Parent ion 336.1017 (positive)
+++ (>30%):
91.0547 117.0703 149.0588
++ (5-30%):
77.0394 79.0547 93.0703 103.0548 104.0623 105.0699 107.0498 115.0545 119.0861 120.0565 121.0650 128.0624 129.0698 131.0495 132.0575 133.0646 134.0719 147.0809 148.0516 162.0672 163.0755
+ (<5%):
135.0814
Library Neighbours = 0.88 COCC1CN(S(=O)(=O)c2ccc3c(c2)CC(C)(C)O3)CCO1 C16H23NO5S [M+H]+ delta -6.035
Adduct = [M+H]+
Formula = C15H17N3O4S
Groups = sulfonamide; benzene ring
Name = N-(5-cyclopropyl-1,2,4-oxadiazol-3-yl)-2,2-dimethyl-2,3-dihydro-1-benzofuran-5-sulfonamide
Smiles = CC1(C)Cc2cc(S(=O)(=O)Nc3noc(C4CC4)n3)ccc2O1
Instrument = Bruker timsTOF Pro 2
Collision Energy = 60 eV
Ccs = 183.1
